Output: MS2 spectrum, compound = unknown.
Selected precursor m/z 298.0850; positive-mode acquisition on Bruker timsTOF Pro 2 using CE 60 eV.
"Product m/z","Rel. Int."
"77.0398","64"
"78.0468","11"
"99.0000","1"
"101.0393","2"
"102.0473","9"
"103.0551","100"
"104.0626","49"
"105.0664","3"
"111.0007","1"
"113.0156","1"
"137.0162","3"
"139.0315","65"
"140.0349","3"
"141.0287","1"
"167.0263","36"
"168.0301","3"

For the [M+H]+ case the neutral comes to 298.0850 - 1.0073 = 297.0777 Da.
formula_candidates=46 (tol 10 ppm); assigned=C14H16ClNO4; error=+3.2 ppm; rdbe=7
Peak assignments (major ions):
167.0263 C9H8ClO+, loss of C5H9NO3
139.0315 C8H8Cl+, loss of C6H9NO4
104.0626 C8H8+, loss of C6H9ClNO4
103.0551 C8H7+, loss of C6H10ClNO4
77.0398 C6H5+, loss of C8H12ClNO4; phenyl
Explained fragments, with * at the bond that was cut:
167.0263 *C(=O)c1cc(C)c(C)cc1Cl
139.0315 *c1cc(C)c(C)cc1Cl
104.0626 *c1cc(C)c(C)cc1*
103.0551 *c1cc(C)c(C)cc1*
The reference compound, Cc1cc(Cl)c(C(=O)N2CCOC(C(=O)O)C2)cc1C, has the formula C14H16ClNO4.
